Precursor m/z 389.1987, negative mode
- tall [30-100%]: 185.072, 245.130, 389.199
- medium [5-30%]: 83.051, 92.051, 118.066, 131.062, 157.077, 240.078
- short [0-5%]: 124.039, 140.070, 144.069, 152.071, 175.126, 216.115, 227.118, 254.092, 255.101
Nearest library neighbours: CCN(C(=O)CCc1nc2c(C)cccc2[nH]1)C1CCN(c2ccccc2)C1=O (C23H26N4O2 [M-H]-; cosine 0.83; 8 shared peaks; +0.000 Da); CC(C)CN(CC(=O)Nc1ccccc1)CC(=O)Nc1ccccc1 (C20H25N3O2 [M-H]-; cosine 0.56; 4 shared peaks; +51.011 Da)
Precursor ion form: [M-H]-
What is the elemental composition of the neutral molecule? C23H26N4O2
Peak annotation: 245.130 C14H17N2O2-; 185.072 C11H9N2O-; 157.077 C10H9N2-; 131.062 C8H7N2-; 92.051 C6H6N-
Which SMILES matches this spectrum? Cc1cccc2[nH]c(CCC(=O)N(C)C3CCCN(c4ccccc4)C3=O)nc12
Instrument: Bruker timsTOF Pro 2
Collision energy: 40 eV
Collision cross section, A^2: 194.6
